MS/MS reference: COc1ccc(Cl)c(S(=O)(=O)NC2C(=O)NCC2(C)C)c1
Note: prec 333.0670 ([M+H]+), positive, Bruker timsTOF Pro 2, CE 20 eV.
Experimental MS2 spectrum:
333.068 (100); 315.057 (4); 305.073 (5); 276.046 (33); 204.973 (7); 191.049 (13); 188.978 (87); 141.011 (12); 111.092 (5)
